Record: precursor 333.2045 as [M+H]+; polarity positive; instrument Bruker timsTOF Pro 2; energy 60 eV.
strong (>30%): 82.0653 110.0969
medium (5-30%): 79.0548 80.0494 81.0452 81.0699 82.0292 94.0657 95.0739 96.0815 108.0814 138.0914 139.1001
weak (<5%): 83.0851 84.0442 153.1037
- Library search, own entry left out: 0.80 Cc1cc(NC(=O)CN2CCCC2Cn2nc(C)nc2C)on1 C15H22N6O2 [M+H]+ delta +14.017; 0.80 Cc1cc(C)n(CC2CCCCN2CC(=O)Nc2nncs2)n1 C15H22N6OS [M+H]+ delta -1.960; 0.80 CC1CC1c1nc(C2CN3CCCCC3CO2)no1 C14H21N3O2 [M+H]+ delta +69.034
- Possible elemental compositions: C15H28F4O3 (-0.7 ppm), C16H24N6O2 (+3.5 ppm), C24H25F (+9.6 ppm); 25 CHNOPSFCl formulas within 10 ppm
- Composition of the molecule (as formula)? C16H24N6O2
- What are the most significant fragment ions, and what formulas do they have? 139.1001 C6H11N4+, 138.0914 C8H12NO+, 110.0969 C7H12N+, 108.0814 C7H10N+, 82.0653 C5H8N+, 82.0292 C4H4NO+, 81.0699 C6H9+, 79.0548 C6H7+
- Groups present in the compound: amide; tertiary amine; piperidine
- Which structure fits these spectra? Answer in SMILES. Cc1cc(NC(=O)CN2CCCCC2Cn2nc(C)nc2C)on1
